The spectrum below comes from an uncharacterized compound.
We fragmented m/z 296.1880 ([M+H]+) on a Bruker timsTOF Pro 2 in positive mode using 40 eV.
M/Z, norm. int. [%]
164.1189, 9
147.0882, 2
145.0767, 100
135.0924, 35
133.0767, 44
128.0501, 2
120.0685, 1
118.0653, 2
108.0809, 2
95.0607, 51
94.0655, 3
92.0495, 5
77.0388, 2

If [M+H]+ is correct, the neutral compound is 296.1880 - 1.0073 = 295.1807 Da.
Candidates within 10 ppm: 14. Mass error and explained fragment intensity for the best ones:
C14H22FN5O -0.4 ppm, 98%
C17H21N5 +3.5 ppm, 99%
C14H25N5S -7.9 ppm, 98%
Parsimony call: C17H21N5 (+3.5 ppm, RDBE 10) beats C14H25N5S, which covers the fragments equally but needs more heteroatom kinds.
So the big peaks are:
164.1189 C9H14N3+, loss of C8H8N2
145.0767 C9H9N2+, loss of C8H13N3
135.0924 C8H11N2+, loss of C9H11N3
133.0767 C8H9N2+, loss of C9H13N3
95.0607 C5H7N2+, loss of C12H15N3
92.0495 C6H6N+, loss of C11H16N4
The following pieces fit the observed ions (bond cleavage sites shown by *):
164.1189 *CN1CCCC1c1cnn(C)c1
145.0767 *Cc1nc2ccccc2n1C
135.0924 *CCCC(*)c1cnn(C)c1
133.0767 *c1nc2ccccc2n1C
We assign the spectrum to 1-methyl-2-{[2-(1-methyl-1H-pyrazol-4-yl)pyrrolidin-1-yl]methyl}-1H-1,3-benzodiazole, formula C17H21N5, SMILES Cn1cc(C2CCCN2Cc2nc3ccccc3n2C)cn1.
